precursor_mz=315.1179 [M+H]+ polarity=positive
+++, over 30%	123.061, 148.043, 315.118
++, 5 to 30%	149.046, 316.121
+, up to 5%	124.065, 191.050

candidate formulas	C14H19FN2O3S (+1.9 ppm), C13H24ClFO3S (-4.0 ppm), C14H14N6O3 (-6.7 ppm); 51 CHNOPSFCl formulas within 10 ppm
formula	C14H19FN2O3S
groups	amide; sulfone; tertiary amine; benzene ring; aryl fluoride
smiles	Cc1ccc(CNC(=O)CN2CCS(=O)(=O)CC2)cc1F
instrument	Bruker timsTOF Pro 2
collision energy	20 eV
ccs	181.8
